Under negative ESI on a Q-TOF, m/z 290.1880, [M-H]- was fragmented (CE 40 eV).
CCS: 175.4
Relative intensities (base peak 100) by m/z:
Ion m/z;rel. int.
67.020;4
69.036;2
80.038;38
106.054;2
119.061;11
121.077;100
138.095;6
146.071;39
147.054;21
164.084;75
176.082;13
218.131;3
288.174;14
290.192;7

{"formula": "C16H25N3O2", "groups": "amide, alcohol, imidazole", "smiles": "CC(C)C(O)C1(CNC(=O)C2CCn3ccnc3C2)CC1"}
